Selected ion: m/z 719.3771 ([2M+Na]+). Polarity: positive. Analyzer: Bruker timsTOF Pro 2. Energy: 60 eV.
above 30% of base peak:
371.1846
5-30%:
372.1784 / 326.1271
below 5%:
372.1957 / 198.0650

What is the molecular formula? C21H24N4O. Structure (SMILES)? Cc1nc2c(C(=O)NCC3(N(C)C)Cc4ccccc4C3)cccc2[nH]1.
